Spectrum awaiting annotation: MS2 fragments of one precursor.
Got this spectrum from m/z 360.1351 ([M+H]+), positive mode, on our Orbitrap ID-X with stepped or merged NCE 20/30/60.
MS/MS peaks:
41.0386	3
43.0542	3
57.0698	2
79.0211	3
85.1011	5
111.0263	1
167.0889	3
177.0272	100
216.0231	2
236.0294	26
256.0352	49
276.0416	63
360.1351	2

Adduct [M+H]+ -> M = 360.1351 - 1.0073 = 359.1278 Da
5 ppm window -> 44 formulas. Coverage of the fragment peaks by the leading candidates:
C16H20F3N3OS -0.3 ppm, 99%
C9H20F2N7O4P -1.2 ppm, 99%
C14H22F4NO3P +1.3 ppm, 97%
C18H24ClF2NS -2.2 ppm, 98%
Coverage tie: C16H20F3N3OS and C9H20F2N7O4P. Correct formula C16H20F3N3OS, mass error -0.3 ppm, RDBE 7.
Annotated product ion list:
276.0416 C10H9F3N3OS+, loss of C6H12
256.0352 C10H8F2N3OS+, loss of C6H13F
236.0294 C10H7FN3OS+, loss of C6H14F2
177.0272 C6H4F3N2O+, loss of C10H17NS
85.1011 C6H13+, loss of C10H8F3N3OS
Fragment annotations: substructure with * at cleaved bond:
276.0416 *c1sccc1NC(=O)c1cn(C)nc1C(F)(F)F
177.0272 *C(=O)c1cn(C)nc1C(F)(F)F
85.1011 *C(C)CC(C)C
Class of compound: Pyrazoles
Here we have Penthiopyrad, C16H20F3N3OS, whose SMILES is C(C)(CC(C)C)c1sccc1NC(=O)c1cn(C)nc1C(F)(F)F.
No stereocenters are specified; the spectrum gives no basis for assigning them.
